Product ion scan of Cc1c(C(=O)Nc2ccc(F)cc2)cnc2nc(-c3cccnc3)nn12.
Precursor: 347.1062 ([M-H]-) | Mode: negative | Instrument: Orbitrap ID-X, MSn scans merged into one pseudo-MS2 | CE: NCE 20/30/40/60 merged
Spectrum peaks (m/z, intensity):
> 30 % | 210.0782 [C11H8N5-]
5–30 % | 41.0143, 106.0411, 184.0626, 347.1057 [C18H12FN6O-]
≤ 5 % | 64.0192, 65.0144, 142.0409
